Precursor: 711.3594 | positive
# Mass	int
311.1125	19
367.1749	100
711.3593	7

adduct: [2M+Na]+
formula: C18H24N4O3
smiles: CCOC(=O)c1cccc(N(CC)C(=O)c2ncn(C(C)(C)C)n2)c1
instrument: Bruker timsTOF Pro 2
collision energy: stepped 20/40/60 eV
ccs: 279.0
